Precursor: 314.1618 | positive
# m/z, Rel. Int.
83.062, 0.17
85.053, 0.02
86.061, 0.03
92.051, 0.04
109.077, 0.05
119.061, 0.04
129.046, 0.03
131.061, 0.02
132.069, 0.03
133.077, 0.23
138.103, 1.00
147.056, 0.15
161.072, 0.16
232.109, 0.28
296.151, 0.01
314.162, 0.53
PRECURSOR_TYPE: [M+H]+. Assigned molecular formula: C16H19N5O2. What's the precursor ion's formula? C16H20N5O2+. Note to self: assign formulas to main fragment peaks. 232.109 C12H14N3O2+, 138.103 C7H12N3+, 133.077 C8H9N2+. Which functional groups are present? amide; lactam; secondary amine; benzene ring; pyrazole. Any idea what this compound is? 4-(2-{[2-(4-methyl-1H-pyrazol-1-yl)ethyl]amino}acetyl)-1,2,3,4-tetrahydroquinoxalin-2-one. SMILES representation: Cc1cnn(CCNCC(=O)N2CC(=O)Nc3ccccc32)c1. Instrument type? Bruker timsTOF Pro 2. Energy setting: stepped 20/40/60 eV. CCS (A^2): 176.9.
